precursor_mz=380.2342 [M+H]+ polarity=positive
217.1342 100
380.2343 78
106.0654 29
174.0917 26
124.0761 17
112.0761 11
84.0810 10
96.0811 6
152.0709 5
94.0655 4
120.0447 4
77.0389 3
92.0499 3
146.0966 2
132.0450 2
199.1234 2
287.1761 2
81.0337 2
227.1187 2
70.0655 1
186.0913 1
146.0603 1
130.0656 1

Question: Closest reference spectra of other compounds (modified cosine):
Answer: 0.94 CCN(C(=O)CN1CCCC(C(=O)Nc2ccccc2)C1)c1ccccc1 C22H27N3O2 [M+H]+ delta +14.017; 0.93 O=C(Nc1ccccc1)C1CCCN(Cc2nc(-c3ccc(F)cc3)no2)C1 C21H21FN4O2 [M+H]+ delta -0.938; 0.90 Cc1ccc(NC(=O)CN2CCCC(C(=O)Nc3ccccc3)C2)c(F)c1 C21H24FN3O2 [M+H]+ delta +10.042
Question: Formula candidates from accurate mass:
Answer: C21H34NO3P (-1.9 ppm), C23H29N3O2 (+2.5 ppm), C20H33ClF3N (+4.1 ppm), C20H33N3O2S (-6.4 ppm), C16H34FN5S2 (+7.8 ppm); 35 CHNOPSFCl formulas within 10 ppm
Question: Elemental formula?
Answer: C23H29N3O2
Question: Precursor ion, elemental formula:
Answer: C23H30N3O2+
Question: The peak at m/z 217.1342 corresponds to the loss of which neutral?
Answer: C10H13NO
Question: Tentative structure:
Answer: CC(C)N(C(=O)CN1CCCC(C(=O)Nc2ccccc2)C1)c1ccccc1
Question: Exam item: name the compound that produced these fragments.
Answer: N-phenyl-1-{[phenyl(propan-2-yl)carbamoyl]methyl}piperidine-3-carboxamide
Question: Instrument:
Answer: Bruker timsTOF Pro 2
Question: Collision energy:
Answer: 20/40/60 eV combined
Question: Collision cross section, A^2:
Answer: 203.8
